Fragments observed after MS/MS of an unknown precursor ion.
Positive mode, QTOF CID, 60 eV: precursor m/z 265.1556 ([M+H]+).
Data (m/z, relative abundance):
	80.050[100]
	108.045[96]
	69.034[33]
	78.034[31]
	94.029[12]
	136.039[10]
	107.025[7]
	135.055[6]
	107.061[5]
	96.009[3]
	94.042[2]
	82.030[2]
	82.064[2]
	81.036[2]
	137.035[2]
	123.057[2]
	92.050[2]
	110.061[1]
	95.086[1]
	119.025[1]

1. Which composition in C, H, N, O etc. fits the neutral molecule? C14H20N2O3
2. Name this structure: 4-(5-cyclopropyl-1,3-oxazole-4-carbonyl)-2-(propan-2-yl)morpholine
3. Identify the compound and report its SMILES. CC(C)C1CN(C(=O)c2ncoc2C2CC2)CCO1
